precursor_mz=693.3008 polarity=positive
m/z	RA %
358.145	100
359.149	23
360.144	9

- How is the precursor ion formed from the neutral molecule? [2M+Na]+
- Uncharged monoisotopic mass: 335.1555
- What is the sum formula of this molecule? C18H25NO3S
- Ion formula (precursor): C36H50N2NaO6S2+
- Annotated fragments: 358.145 C18H25NNaO3S+
- Instrument: Bruker timsTOF Pro 2
- Energy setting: 60 eV
- Collision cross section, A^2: 263.7
